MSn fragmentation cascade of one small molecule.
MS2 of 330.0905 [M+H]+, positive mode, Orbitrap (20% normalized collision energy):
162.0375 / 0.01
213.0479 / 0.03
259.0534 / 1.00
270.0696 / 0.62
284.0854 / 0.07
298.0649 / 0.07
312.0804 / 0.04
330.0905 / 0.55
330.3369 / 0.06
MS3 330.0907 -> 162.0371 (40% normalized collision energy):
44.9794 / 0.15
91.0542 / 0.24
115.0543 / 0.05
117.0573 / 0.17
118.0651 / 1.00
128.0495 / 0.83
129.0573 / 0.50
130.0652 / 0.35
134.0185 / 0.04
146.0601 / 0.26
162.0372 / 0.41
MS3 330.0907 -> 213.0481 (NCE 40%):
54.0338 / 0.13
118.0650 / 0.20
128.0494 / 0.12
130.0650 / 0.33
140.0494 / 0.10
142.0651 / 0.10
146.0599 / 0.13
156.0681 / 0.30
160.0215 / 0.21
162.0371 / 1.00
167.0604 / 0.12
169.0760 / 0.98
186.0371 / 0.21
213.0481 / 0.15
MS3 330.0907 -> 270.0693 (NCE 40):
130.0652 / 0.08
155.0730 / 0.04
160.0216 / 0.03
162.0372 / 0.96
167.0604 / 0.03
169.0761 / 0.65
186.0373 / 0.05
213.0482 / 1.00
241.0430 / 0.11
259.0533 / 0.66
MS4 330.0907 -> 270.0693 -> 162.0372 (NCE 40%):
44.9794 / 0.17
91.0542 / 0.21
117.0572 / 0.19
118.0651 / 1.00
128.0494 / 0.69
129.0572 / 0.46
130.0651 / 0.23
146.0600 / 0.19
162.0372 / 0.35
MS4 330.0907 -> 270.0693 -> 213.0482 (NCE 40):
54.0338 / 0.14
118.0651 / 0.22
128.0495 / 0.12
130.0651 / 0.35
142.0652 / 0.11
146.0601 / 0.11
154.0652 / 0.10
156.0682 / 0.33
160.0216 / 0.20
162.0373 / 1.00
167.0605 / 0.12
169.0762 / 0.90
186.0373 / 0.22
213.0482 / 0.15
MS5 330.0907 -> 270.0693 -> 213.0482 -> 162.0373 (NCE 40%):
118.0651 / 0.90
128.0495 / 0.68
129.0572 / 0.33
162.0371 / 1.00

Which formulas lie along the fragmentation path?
C16H16N3O3S+ -(C4H7NO3)-> C12H9N2S+
C16H16N3O3S+ -(C2H4O2)-> C14H12N3OS+ -(C2H3NO)-> C12H9N2S+ -(C3HN)-> C9H8NS+
1. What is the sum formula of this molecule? C16H15N3O3S
2. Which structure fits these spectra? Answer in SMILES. COC(=O)CNC(=O)c1csc(-c2cc3ccccc3n2C)n1
